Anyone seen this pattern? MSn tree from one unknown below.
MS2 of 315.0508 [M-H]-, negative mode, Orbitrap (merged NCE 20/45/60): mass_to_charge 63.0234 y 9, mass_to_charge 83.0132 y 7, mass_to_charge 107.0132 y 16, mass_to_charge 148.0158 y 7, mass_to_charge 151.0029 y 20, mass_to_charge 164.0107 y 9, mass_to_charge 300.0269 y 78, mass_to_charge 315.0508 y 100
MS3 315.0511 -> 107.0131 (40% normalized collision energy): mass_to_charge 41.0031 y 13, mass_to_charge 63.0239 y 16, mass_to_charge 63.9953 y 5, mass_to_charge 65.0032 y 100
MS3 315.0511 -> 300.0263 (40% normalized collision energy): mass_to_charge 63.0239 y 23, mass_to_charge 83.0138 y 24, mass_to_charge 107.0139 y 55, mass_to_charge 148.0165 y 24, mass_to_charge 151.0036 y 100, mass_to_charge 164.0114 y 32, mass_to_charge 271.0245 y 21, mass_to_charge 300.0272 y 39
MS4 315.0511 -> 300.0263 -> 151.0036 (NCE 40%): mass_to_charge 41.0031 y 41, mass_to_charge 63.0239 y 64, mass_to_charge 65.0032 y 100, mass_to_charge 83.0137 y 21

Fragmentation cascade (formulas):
C16H11O7- -(C10H8O5)-> C6H3O2-
C16H11O7- -(CH3)-> C15H8O7-
Provide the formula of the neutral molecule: C16H12O7. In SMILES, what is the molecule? COc1ccc(-c2oc3cc(O)cc(O)c3c(=O)c2O)cc1O. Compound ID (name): Tamarixetin.
